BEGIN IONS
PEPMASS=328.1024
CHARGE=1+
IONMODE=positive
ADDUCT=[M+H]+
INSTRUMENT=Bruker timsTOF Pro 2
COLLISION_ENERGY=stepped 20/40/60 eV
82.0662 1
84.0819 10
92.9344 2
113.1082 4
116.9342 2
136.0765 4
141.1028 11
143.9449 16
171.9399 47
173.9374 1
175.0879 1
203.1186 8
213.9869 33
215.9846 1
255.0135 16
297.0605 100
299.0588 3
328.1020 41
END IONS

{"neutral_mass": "327.0946", "fragments": "297.0605 C13H18BrN2O+; 213.9869 C8H9BrNO+; 171.9399 C5H3BrNO+", "neutral_losses": "CH5N (methylamine) to 297.0605", "formula": "C14H22BrN3O", "groups": "amide, secondary amine, pyrrolidine, aryl bromide", "smiles": "CNCC1CCCN1C(=O)c1cc(Br)cn1C(C)C", "name": "({1-[4-bromo-1-(propan-2-yl)-1H-pyrrole-2-carbonyl]pyrrolidin-2-yl}methyl)(methyl)amine"}
